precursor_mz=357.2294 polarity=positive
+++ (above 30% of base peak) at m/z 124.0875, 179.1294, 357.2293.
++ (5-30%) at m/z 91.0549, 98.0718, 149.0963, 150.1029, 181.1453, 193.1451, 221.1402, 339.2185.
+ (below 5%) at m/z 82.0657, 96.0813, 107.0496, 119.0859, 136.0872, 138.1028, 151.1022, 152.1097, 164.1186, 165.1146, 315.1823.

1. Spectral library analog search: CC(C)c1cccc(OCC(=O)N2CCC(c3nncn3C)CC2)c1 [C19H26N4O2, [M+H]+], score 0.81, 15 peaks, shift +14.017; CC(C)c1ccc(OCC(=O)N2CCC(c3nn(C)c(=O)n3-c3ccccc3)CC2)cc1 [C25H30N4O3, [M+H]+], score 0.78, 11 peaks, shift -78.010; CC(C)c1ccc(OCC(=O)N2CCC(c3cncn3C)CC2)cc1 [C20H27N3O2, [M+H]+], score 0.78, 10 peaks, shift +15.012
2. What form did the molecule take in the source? [M+H]+
3. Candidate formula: C20H28N4O2
4. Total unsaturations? 9
5. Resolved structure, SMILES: CCc1nc(C2CCN(C(=O)COc3ccc(C(C)C)cc3)CC2)n[nH]1
6. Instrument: Bruker timsTOF Pro 2
7. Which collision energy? stepped 20/40/60 eV
8. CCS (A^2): 188.1
